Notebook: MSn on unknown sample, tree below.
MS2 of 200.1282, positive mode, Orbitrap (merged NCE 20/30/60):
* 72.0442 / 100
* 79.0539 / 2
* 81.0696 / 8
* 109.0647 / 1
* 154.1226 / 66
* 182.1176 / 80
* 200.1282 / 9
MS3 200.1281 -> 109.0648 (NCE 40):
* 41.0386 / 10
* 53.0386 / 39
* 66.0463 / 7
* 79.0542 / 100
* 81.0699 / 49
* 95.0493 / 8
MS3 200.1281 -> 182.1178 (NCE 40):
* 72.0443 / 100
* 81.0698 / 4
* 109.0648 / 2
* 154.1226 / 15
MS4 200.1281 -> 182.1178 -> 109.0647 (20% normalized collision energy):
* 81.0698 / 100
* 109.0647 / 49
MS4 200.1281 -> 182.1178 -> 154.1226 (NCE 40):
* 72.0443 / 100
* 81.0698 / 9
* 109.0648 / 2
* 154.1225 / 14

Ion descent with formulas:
C10H18NO3+ -(C3H9NO2)-> C7H9O+
C10H18NO3+ -(H2O)-> C10H16NO2+ -(C3H7NO)-> C7H9O+
C10H18NO3+ -(H2O)-> C10H16NO2+ -(CO)-> C9H16NO+
Adduct	[M+H]+
Formula	C10H17NO3
Smiles	CN(C)C(=O)C1CCC(C(=O)O)CC1
